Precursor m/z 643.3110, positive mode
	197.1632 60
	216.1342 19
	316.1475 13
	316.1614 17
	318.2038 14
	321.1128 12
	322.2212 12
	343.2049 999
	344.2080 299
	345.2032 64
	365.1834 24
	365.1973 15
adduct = [2M+Na]+
formula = C15H20F2N4O
instrument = Bruker timsTOF Pro 2
collision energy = 20/40/60 eV combined
ccs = 253.8
